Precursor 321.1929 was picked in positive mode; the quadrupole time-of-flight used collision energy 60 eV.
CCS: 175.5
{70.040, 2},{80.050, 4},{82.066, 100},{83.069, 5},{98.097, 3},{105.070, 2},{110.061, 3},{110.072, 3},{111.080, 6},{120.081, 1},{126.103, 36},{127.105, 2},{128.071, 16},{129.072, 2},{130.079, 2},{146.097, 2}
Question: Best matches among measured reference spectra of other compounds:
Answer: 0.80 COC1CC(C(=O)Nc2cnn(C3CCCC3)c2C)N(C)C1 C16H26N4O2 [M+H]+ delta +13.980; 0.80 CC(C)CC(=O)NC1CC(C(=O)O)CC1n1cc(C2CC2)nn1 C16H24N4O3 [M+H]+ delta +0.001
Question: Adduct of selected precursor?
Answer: [M+H]+
Question: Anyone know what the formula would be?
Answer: C16H24N4O3
Question: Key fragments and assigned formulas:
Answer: 128.071 C6H10NO2+, 126.103 C6H12N3+, 82.066 C5H8N+
Question: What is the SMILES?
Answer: CC(C)(C)c1cn(C2CC(C(=O)O)CC2NC(=O)C2CC2)nn1
